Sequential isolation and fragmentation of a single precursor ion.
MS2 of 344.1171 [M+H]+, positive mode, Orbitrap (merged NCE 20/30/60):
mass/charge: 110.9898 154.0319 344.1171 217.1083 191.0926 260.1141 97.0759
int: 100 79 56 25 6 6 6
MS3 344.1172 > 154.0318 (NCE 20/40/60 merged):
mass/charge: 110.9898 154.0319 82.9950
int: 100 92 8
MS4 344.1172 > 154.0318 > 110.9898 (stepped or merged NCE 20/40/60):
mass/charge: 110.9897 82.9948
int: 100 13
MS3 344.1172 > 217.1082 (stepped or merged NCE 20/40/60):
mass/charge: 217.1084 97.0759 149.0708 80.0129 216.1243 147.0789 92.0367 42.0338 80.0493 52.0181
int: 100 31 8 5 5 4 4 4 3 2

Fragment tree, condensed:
C16H18N5O2S+ -(C9H10N4O)-> C7H8NOS+ -(C2H5N)-> C5H3OS+
C16H18N5O2S+ -(C5H5NOS)-> C11H13N4O+
formula: C16H17N5O2S
smiles: n1c(-n2nc(C)cc2C)ccc(=O)n1CCNC(=O)c1cccs1
